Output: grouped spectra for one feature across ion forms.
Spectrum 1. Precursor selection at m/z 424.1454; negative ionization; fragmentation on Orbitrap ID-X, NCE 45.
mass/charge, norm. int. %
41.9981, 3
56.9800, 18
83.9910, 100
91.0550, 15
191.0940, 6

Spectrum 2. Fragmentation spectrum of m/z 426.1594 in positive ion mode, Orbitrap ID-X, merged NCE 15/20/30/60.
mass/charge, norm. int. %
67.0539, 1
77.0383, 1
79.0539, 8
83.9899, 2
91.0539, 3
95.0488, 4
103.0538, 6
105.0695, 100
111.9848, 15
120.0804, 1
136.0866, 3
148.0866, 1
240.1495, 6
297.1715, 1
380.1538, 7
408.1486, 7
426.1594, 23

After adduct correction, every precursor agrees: 425.1527 from 424.1454 as [M-H]-; 425.1521 from 426.1594 as [M+H]+.
{"formula": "C21H23N5O3S", "fragments": "from the [M+H]+ precursor, 408.1486 C21H22N5O2S+; 380.1538 C20H22N5OS+; 111.9848 C4H2NOS+; 105.0695 C8H9+; 79.0539 C6H7+", "smiles": "O=C(c1cncs1)N1CCC(Cc2cn(CCc3ccccc3)nn2)(C(=O)O)CC1"}
